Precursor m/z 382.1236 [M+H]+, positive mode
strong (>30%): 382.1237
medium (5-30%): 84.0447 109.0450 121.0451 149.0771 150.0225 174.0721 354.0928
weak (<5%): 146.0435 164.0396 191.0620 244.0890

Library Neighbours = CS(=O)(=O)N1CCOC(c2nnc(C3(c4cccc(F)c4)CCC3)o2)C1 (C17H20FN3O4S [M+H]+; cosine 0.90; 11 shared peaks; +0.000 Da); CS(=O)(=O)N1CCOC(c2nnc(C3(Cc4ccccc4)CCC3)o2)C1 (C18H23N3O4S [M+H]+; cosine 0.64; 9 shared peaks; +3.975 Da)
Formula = C17H20FN3O4S
Smiles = CS(=O)(=O)N1CCOC(c2nnc(C3(c4ccc(F)cc4)CCC3)o2)C1
Instrument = Bruker timsTOF Pro 2
Collision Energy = stepped 20/40/60 eV
Ccs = 183.8
